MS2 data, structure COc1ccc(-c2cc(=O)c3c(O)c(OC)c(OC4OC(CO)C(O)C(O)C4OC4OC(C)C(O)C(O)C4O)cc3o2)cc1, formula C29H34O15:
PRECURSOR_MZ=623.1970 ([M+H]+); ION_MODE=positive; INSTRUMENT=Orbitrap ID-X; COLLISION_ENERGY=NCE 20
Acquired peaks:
# m/z (Th)	Relative (%)	Ion
147.0438	13	C9H7O2+
309.0974	3	C15H17O7+
315.0867	100	C17H15O6+
477.1397	3	C23H25O11+
